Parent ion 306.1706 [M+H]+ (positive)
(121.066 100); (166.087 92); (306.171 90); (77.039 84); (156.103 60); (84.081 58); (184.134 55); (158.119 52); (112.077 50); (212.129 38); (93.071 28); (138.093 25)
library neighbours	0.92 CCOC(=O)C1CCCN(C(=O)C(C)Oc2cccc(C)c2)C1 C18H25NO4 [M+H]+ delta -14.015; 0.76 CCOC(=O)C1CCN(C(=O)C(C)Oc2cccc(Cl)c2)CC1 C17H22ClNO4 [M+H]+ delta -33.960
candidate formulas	C17H23NO4 (+2.0 ppm), C18H19N5 (-2.4 ppm), C12H24ClN5O2 (+4.8 ppm), C7H22ClF2N9 (-7.1 ppm); 18 CHNOPSFCl formulas within 10 ppm
formula	C17H23NO4
fragments	166.087 C9H12NO2+; 156.103 C8H14NO2+; 121.066 C8H9O+; 84.081 C5H10N+; 77.039 C6H5+
diagnostic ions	84.081 = tetrahydropyridinium (piperidine type), 77.039 = phenyl
smiles	c1ccc(OC(C)C(=O)N2CCCC(C(=O)OCC)C2)cc1
instrument	Bruker timsTOF Pro 2
collision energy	stepped 20/40/60 eV
ccs	170.2
